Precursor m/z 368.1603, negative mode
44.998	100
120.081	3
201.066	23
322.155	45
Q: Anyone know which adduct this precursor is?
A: [M+HCOO]-
Q: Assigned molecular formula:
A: C19H21N3O2
Q: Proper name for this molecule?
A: 1-(3,5-DIMETHYLPHENYL)-3-(2-OXO-1-PHENYLPYRROLIDIN-3-YL)UREA
Q: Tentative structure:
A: Cc1cc(C)cc(NC(=O)NC2CCN(c3ccccc3)C2=O)c1
Q: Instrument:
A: Orbitrap ID-X
Q: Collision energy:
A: NCE 20
